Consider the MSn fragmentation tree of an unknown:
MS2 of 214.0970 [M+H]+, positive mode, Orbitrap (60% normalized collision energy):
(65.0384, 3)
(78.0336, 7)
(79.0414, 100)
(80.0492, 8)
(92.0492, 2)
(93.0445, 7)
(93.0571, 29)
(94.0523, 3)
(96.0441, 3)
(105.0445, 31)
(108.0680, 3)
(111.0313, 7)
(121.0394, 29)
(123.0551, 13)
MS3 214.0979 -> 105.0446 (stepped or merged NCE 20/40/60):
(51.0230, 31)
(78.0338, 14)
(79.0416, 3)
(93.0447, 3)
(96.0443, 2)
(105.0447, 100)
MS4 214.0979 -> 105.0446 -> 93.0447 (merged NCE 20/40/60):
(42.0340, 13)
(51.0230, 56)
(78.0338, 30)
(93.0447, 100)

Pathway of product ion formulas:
C12H12N3O+ -(C6H7NO)-> C6H5N2+ -(C)-> C5H5N2+
{"formula": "C12H11N3O", "smiles": "O=C(NNc1ccccc1)c1ccncc1"}
